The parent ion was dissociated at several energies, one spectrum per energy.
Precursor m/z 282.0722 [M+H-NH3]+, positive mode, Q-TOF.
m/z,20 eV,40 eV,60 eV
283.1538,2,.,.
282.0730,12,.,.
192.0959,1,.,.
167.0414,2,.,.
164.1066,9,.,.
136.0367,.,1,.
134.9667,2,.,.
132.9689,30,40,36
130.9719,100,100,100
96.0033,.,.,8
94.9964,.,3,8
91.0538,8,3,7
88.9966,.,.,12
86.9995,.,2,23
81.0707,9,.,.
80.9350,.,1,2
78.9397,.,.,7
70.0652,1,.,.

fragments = 130.9719 C5H4ClS+
formula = C14H19ClN2OS
smiles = C(C=C)N(Cc1ccc(Cl)s1)C(=O)CC1(N)CCC1
name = 2-(1-aminocyclobutyl)-N-[(5-chlorothiophen-2-yl)methyl]-N-(prop-2-en-1-yl)acetamide
